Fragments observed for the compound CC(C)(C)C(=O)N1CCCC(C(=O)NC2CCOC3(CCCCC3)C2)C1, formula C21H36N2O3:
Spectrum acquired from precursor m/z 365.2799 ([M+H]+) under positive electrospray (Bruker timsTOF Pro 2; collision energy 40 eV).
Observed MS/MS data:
>30%: 196.1337 [C11H18NO2+]	168.1388 [C10H18NO+]	135.1173 [C10H15+]
5-30%: 263.2119 [C16H27N2O+]	213.1605 [C11H21N2O2+]	195.1497 [C11H19N2O+]	153.1277 [C10H17O+]	129.1027 [C6H13N2O+]	123.1174 [C9H15+]	112.0762 [C6H10NO+]	111.0923 [C6H11N2+]	109.1019 [C8H13+]	107.0860 [C8H11+]	93.0705 [C7H9+]	84.0815 [C5H10N+]	81.0705 [C6H9+]	79.0550 [C6H7+]	67.0551 [C5H7+]
<5%: 214.1551
Ion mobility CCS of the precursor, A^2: 198.5
